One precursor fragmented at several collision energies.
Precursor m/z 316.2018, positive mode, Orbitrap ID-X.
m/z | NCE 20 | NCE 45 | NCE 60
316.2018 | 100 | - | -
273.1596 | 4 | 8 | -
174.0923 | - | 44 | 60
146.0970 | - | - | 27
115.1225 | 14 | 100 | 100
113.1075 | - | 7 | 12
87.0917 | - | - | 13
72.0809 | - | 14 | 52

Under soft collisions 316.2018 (C18H26N3O2+) leads; under hard collisions 115.1225 (C6H15N2+) leads.
Question: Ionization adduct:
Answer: [M+H]+
Question: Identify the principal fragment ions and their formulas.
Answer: 174.0923 C11H12NO+, 146.0970 C10H12N+, 115.1225 C6H15N2+, 113.1075 C6H13N2+, 87.0917 C4H11N2+, 72.0809 C4H10N+
Question: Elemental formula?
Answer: C18H25N3O2
Question: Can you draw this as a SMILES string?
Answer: CCN1CCN(C(=O)Cc2cccc(N3CCCC3=O)c2)CC1
